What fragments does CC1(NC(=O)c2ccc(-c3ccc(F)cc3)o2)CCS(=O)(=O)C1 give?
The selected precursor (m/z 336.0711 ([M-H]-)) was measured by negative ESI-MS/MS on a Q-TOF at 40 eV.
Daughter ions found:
Tall [over 30%]: 78.9866 [CH3O2S-], 63.9635 [O2S-]
Medium [5 to 30%]: 161.0414 [C10H6FO-]
Short [up to 5%]: 74.9910 [C2H3OS-], 119.0293
CCS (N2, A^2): 181.2
